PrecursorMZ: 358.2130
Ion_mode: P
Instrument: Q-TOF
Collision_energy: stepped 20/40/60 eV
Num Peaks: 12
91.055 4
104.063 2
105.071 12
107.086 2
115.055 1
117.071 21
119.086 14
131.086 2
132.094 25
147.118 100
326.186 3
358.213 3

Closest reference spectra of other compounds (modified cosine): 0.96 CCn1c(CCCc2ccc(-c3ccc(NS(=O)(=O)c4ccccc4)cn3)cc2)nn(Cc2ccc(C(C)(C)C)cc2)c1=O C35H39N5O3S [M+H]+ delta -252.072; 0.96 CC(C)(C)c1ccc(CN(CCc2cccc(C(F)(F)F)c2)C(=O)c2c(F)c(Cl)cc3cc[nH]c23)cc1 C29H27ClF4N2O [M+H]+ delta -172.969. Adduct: [M+H]+. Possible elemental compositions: C13H27N9OS (-0.6 ppm), C20H27N3O3 (+1.3 ppm), C10H28FN9O2S (-3.8 ppm), C25H27NO (-9.9 ppm); 40 CHNOPSFCl formulas within 10 ppm. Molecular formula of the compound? C20H27N3O3. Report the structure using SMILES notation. COCCn1nc(C(=O)N(C)Cc2ccc(C(C)(C)C)cc2)ccc1=O. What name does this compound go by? N-[(4-tert-butylphenyl)methyl]-1-(2-methoxyethyl)-N-methyl-6-oxo-1,6-dihydropyridazine-3-carboxamide.
